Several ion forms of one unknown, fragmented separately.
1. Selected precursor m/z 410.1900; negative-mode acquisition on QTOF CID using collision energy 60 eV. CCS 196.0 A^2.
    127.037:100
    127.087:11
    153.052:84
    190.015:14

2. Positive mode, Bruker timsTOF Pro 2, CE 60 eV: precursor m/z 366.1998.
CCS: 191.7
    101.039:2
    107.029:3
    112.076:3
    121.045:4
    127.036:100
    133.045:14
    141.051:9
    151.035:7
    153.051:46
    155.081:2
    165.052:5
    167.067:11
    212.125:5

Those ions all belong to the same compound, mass 365.1918 from 410.1900 as [M+HCOO]-, 365.1925 from 366.1998 as [M+H]+.
formula	C19H25F2N3O2
fragments	from the [M+HCOO]- precursor, 153.052 C9H7F2-; 127.087 C6H11N2O-; 127.037 C7H5F2-
smiles	CC1(CNC(=O)N2CCC(Cc3cc(F)cc(F)c3)CC2)CCC(=O)N1
